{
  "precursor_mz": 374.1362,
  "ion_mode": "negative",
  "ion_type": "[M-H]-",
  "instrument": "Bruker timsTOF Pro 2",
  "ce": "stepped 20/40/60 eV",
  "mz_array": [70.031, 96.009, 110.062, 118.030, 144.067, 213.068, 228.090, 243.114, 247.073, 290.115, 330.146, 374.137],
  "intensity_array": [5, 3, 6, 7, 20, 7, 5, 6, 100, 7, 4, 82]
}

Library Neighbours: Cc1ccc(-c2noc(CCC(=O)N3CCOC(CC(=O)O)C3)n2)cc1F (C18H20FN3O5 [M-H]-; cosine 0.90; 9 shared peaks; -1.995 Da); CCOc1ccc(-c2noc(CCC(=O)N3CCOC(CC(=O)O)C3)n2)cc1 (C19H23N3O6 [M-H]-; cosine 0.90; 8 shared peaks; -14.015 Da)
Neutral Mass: 375.1430
Candidate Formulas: C18H27ClFNO2S (-0.1 ppm), C18H21N3O6 (+1.2 ppm), C9H24ClFN9O2P (-7.6 ppm), C13H25Cl2F2N5O (+8.1 ppm), C20H23FNO3P (+9.4 ppm); 96 CHNOPSFCl formulas within 10 ppm
Formula: C18H21N3O6
Fragments: 290.115 C14H16N3O4-; 213.068 C12H9N2O2-; 144.067 C6H10NO3-; 110.062 C6H8NO-; 70.031 C3H4NO-
Name: 2-(4-{3-[3-(4-methoxyphenyl)-1,2,4-oxadiazol-5-yl]propanoyl}morpholin-2-yl)acetic acid
Smiles: COc1ccc(-c2noc(CCC(=O)N3CCOC(CC(=O)O)C3)n2)cc1
